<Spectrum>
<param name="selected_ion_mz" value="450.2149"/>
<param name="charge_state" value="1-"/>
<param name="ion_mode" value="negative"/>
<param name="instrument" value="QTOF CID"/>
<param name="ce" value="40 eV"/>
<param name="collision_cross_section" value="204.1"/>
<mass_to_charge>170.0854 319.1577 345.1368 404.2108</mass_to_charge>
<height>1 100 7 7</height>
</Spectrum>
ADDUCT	[M+HCOO]-
FORMULA	C23H27N5O2
FRAGMENTS	404.2108 C23H26N5O2-, 345.1368 C20H17N4O2-, 319.1577 C19H19N4O-
SMILES	CC(C)n1c(C2CCCN(C(=O)c3cccc(NC(N)=O)c3)C2)nc2ccccc21
